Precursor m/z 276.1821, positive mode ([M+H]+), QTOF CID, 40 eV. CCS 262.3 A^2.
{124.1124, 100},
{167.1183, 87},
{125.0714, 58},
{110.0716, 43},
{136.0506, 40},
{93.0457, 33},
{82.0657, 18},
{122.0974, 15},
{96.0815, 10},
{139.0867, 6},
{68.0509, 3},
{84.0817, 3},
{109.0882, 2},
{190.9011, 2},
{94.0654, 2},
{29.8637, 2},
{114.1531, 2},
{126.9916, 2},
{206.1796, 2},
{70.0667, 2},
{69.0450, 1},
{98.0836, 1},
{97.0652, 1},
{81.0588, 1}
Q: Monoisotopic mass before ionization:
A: 275.1746
Q: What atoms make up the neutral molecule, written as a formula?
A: C14H21N5O
Q: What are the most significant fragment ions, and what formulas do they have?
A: 167.1183 C9H15N2O+, 125.0714 C6H9N2O+, 124.1124 C8H14N+
Q: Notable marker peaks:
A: 84.0817 = tetrahydropyridinium (piperidine type)
Q: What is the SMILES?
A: C=CCN1CCC(NC(=O)Nc2ccnc(C)n2)CC1
